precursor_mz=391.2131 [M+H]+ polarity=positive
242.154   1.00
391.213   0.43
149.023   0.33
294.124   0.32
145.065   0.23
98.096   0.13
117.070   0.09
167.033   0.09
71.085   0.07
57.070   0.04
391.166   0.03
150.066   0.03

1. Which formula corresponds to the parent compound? C23H26N4O2
2. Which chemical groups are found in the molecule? amide, benzene ring, piperidine, imidazole
3. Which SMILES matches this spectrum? Cc1cn2nc(OCC3CCN(C(=O)C4(c5ccccc5)CC4)CC3)ccc2n1
4. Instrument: Orbitrap ID-X
5. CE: NCE 20%
